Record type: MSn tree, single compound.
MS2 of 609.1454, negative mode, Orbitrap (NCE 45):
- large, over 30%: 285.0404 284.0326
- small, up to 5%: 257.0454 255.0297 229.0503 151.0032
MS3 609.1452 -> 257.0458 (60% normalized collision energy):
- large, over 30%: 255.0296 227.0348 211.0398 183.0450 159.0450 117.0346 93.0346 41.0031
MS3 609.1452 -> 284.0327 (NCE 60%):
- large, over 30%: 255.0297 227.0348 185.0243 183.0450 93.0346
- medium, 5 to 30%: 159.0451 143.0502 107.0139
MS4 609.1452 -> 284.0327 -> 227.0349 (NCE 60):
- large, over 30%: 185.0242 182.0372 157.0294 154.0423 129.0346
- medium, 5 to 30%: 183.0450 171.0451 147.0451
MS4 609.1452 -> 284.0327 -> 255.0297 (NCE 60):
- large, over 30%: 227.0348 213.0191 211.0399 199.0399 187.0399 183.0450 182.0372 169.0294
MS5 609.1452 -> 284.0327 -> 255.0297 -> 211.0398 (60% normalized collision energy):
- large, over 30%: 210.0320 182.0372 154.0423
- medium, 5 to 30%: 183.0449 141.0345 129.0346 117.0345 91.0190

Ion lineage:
C27H29O16- -(C13H20O11)-> C14H9O5-
C27H29O16- -(C12H21O10)-> C15H8O6- -(CHO)-> C14H7O5- -(CO2)-> C13H7O3-
ADDUCT: [M-H]-
FORMULA: C27H30O16
NP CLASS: Shikimates and Phenylpropanoids / Flavonoids
SMILES: c1cc(-c2oc3cc(O)cc(O)c3c(=O)c2OC2OC(COC3OC(CO)C(O)C(O)C3O)C(O)C(O)C2O)ccc1O
NAME: Kaempferol 3-O-gentiobioside
REPORTED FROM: Senna alata, Tribulus terrestris, Meconopsis horridula and others
